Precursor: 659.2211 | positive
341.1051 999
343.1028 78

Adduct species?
[2M+Na]+
Enter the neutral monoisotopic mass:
318.1150
Which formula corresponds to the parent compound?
C15H18N4O2S
Instrument:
Bruker timsTOF Pro 2
Which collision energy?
20 eV
CCS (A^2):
253.6
